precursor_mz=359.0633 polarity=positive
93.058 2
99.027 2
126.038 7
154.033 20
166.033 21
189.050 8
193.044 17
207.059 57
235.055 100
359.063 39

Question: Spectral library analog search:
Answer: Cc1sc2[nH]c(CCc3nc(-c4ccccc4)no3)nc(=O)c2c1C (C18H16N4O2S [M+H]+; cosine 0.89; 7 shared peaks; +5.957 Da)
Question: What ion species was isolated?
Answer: [M+H]+
Question: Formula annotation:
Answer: C16H14N4O2S2
Question: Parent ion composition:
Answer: C16H15N4O2S2+
Question: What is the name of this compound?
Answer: 5,6-dimethyl-2-{2-[3-(thiophen-3-yl)-1,2,4-oxadiazol-5-yl]ethyl}-1H,4H-thieno[2,3-d]pyrimidin-4-one
Question: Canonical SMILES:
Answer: Cc1sc2[nH]c(CCc3nc(-c4ccsc4)no3)nc(=O)c2c1C
Question: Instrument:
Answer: Bruker timsTOF Pro 2
Question: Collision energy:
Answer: 20/40/60 eV combined
Question: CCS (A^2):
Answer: 180.0
